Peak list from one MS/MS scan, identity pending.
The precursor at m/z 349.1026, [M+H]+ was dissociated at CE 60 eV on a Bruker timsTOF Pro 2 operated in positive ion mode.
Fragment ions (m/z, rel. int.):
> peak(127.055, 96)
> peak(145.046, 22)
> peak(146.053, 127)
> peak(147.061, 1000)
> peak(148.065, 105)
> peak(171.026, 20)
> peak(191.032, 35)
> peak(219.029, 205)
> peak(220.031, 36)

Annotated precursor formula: C17H18FN2O3S+. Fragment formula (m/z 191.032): C11H8FS+. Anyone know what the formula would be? C17H17FN2O3S. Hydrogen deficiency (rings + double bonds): 10. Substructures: amide; benzene ring; morpholine; thiophene; aryl fluoride. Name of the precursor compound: 4-[5-(4-fluorophenyl)-4-methylthiophene-2-carbonyl]morpholine-2-carboxamide. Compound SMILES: Cc1cc(C(=O)N2CCOC(C(N)=O)C2)sc1-c1ccc(F)cc1.
